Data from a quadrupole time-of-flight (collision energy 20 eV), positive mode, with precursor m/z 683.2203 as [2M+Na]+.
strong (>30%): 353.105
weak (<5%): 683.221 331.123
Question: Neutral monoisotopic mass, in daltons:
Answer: 330.1150
Question: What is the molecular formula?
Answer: C16H18N4O2S
Question: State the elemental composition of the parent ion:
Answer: C32H36N8NaO4S2+
